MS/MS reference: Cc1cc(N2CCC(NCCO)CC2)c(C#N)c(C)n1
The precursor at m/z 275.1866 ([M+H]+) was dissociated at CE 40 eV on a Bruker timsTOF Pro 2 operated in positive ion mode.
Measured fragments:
214.1349/11[C13H16N3+] 186.1031/26[C11H12N3+] 172.0874/2[C10H10N3+] 171.0826/3 160.0875/100[C9H10N3+] 133.0774/2[C8H9N2+] 131.0611/17[C8H7N2+] 104.0501/3[C7H6N+]
Collision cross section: 167.5
